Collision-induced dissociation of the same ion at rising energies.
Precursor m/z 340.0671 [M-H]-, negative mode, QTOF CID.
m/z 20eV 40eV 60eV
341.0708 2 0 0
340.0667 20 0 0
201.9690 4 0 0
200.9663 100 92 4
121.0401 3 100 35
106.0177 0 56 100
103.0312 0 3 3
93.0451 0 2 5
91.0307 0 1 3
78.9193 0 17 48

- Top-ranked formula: C14H20BrN3O2
- Compound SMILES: CC(C)C1(CNC(=O)Nc2cc(=O)n(C)cc2Br)CC1
